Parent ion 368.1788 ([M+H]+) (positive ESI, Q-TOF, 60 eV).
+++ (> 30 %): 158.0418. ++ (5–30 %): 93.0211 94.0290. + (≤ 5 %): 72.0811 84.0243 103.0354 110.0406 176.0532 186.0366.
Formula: C18H23F2N3O3
Name: 2-(2,2-difluoroethoxy)-6-[4-(pyrrolidine-1-carbonyl)piperidine-1-carbonyl]pyridine
Smiles: O=C(c1cccc(OCC(F)F)n1)N1CCC(C(=O)N2CCCC2)CC1
